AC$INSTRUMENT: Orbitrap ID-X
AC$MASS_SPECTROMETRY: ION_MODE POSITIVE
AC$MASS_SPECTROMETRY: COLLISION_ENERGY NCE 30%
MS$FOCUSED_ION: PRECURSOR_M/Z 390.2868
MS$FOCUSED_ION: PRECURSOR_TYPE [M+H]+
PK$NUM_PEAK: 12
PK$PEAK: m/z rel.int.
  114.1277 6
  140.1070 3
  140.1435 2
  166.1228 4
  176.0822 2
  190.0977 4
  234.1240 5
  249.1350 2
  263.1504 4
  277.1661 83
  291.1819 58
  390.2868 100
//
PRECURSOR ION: C21H36N5O2+
FRAGMENTS: 291.1819 C15H23N4O2+; 277.1661 C14H21N4O2+; 263.1504 C13H19N4O2+; 234.1240 C12H16N3O2+; 114.1277 C7H16N+
FORMULA: C21H35N5O2
SMILES: C1CN(CCCNC(=O)CC2CCN(c3ccnc(OC)n3)CC2)CCC1C
NAME: 2-[1-(2-METHOXYPYRIMIDIN-4-YL)PIPERIDIN-4-YL]-N-[3-(4-METHYLPIPERIDIN-1-YL)PROPYL]ACETAMIDE
